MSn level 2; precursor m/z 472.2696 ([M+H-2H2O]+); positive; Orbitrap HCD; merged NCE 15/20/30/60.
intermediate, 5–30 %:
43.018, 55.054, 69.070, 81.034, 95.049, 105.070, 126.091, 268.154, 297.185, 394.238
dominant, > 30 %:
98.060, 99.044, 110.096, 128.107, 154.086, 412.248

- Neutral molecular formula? C27H41NO8
- What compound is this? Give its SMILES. CC(=O)OC(C)C=CC(=O)NC1CC(C)C(CC=C(C)C=CC2OC(C)(O)CC3(CO3)C2O)OC1C
